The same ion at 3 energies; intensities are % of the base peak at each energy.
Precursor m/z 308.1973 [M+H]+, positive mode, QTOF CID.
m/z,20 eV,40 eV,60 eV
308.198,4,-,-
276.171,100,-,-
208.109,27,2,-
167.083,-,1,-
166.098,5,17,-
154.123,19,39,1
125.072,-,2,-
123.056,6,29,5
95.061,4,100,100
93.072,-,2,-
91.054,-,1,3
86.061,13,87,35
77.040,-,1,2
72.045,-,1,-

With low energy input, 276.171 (C15H22N3O2+) is the prominent product ion; with high energy input, 95.061 (C5H7N2+) is.
1. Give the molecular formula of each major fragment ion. 276.171 C15H22N3O2+, 208.109 C10H14N3O2+, 166.098 C8H12N3O+, 154.123 C9H16NO+, 123.056 C6H7N2O+, 95.061 C5H7N2+, 86.061 C4H8NO+
2. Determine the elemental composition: C16H25N3O3
3. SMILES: COC1CCCC1C1COCCN1C(=O)Cc1cnn(C)c1
